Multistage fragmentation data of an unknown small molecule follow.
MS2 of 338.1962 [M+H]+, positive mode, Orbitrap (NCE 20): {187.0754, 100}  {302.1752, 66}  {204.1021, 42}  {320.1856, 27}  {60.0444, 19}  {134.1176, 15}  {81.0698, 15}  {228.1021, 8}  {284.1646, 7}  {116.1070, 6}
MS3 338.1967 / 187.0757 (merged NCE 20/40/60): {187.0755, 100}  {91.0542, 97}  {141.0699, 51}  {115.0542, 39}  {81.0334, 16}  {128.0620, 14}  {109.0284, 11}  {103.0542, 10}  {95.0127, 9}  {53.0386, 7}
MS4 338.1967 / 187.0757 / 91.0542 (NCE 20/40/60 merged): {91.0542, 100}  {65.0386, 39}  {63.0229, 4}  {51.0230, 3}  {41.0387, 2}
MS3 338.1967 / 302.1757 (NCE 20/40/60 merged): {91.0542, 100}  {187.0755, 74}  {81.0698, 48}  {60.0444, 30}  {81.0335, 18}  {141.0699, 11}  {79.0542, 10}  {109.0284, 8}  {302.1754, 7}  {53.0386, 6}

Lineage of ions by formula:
C18H28NO5+, minus C6H17NO3 gives C12H11O2+, minus C5H4O2 gives C7H7+
C18H28NO5+, minus H4O2 gives C18H24NO3+
Q: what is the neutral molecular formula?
C18H27NO5
In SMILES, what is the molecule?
CC(C)(O)CC(CO)NC(=O)CC(O)CC(=O)Cc1ccccc1
